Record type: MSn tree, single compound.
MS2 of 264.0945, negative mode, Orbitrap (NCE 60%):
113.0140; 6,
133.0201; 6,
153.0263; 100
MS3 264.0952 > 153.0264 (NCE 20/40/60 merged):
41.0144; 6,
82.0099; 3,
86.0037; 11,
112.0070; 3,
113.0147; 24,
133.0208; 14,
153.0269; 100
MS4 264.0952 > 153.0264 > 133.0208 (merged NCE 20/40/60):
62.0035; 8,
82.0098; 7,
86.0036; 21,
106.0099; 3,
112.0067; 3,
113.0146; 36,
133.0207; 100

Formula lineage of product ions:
C13H12F2N3O- -(C6H9NO)-> C7H3F2N2- -(FH)-> C7H2FN2-
Q: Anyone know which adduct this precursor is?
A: [M-H]-
Q: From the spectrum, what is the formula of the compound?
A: C13H13F2N3O
Q: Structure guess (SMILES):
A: O=C(CCn1cnc2cc(F)c(F)cc21)NC1CC1
